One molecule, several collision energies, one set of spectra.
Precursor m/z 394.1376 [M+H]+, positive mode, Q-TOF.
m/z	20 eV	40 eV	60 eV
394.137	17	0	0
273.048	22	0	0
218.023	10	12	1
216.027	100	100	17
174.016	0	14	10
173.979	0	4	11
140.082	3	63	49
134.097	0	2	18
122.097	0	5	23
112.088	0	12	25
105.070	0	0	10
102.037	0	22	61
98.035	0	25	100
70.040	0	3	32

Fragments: 216.027 C7H10N3OS2+, 174.016 C5H8N3S2+, 173.979 C4H4N3OS2+, 134.097 C9H12N+, 122.097 C8H12N+, 105.070 C8H9+
Formula: C17H23N5O2S2
Smiles: Cc1cccc(C)c1NC(=O)CNC(=O)CSc1nnc(NC(C)C)s1
